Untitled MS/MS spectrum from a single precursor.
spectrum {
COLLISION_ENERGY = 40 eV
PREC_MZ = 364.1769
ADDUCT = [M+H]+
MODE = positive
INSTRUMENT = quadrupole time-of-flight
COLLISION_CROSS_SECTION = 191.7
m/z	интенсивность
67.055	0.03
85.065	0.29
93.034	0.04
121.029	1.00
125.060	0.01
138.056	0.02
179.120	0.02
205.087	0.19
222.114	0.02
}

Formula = C19H25NO6
Smiles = O=C(O)CC1(NC(=O)c2ccc(OCC3CCCO3)cc2)CCOCC1
